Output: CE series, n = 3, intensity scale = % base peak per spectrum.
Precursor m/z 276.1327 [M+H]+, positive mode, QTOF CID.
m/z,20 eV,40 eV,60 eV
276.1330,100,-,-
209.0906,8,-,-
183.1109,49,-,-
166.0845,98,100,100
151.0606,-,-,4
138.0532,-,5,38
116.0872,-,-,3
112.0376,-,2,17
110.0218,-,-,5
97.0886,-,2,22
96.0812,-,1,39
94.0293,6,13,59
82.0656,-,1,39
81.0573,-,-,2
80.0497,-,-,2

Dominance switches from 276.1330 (C12H17F3N3O+) to 166.0845 (C7H11F3N+) across the collision energy range.
{"fragments": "183.1109 C7H14F3N2+, 166.0845 C7H11F3N+, 138.0532 C5H7F3N+, 112.0376 C3H5F3N+, 97.0886 C6H11N+, 96.0812 C6H10N+, 94.0293 C5H4NO+, 82.0656 C5H8N+", "formula": "C12H16F3N3O", "name": "N-[1-methyl-6-(trifluoromethyl)piperidin-3-yl]-1H-pyrrole-2-carboxamide", "smiles": "CN1CC(NC(=O)c2ccc[nH]2)CCC1C(F)(F)F"}
